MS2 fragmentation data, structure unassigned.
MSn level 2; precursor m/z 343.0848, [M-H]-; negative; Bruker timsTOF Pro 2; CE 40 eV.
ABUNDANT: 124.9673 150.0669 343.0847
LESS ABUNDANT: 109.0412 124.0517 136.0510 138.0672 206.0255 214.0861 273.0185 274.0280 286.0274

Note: [M-H]- assumed; M = 343.0848 + 1.0073 = 344.0921 Da.
10 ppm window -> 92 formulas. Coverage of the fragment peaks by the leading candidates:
C9H21N4O6PS +0.4 ppm, 98%
C13H18Cl2N6O +0.5 ppm, 100%
C14H15F3N4OS +0.6 ppm, 100%
C8H15ClF2N8O3 -0.9 ppm, 98%
C12H18ClN6O2P +1.0 ppm, 98%
Peak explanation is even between C14H15F3N4OS and C13H18Cl2N6O. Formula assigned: C14H15F3N4OS (+0.6 ppm, RDBE 8).
Interpretation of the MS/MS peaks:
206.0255 C8H7F3NS-, loss of C6H7N3O
150.0669 C7H8N3O-, loss of C7H6F3NS
136.0510 C6H6N3O-, loss of C8H8F3NS
124.0517 C5H6N3O-, loss of C9H8F3NS
109.0412 C5H5N2O-, loss of C9H9F3N2S
Everything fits Cc1nc(O)cc(N2CCC(c3nc(C(F)(F)F)cs3)CC2)n1, a C14H15F3N4OS molecule.
